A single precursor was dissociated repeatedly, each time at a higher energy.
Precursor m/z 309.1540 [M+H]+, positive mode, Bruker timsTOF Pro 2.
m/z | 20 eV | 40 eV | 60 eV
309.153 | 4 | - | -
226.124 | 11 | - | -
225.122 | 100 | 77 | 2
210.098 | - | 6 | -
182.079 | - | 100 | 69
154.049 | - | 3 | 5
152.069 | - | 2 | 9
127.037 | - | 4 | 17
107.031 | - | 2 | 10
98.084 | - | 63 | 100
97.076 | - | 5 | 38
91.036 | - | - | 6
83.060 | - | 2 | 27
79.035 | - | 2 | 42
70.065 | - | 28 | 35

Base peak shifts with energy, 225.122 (C9H16F3N2O+) first, then 98.084 (C5H10N2+) at the top of the ramp.
Formula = C12H19F3N4O2
Smiles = Cc1noc(C2CN(CC(C)(O)C(F)(F)F)CCN2C)n1
Name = 1,1,1-trifluoro-2-methyl-3-[4-methyl-3-(3-methyl-1,2,4-oxadiazol-5-yl)piperazin-1-yl]propan-2-ol
